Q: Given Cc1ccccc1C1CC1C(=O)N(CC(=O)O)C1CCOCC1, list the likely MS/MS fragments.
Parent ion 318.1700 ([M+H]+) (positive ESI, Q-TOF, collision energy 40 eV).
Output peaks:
30-100%	131.0858 141.0703 144.0573 159.0807
5-30%	91.0546 115.0547 116.0620 160.0901
